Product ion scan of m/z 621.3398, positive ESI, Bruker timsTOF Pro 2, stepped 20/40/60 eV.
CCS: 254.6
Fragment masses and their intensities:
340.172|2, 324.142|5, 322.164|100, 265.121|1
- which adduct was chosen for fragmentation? [2M+Na]+
- Empirical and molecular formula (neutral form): C16H21N5O
- Note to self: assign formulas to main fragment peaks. 322.164 C16H21N5NaO+
